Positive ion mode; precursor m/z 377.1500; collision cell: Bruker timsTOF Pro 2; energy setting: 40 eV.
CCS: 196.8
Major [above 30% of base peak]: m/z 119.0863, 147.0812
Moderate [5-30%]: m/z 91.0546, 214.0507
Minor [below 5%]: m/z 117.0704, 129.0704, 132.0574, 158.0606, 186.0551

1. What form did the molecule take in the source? [M+H]+
2. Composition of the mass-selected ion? C22H21N2O4+
3. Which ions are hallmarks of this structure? 91.0546 = benzyl/tropylium
4. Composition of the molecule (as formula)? C22H20N2O4
5. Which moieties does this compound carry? amide, benzene ring, furan
6. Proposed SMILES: Cc1cccc2c1OCCC2NC(=O)c1cccc(NC(=O)c2ccco2)c1
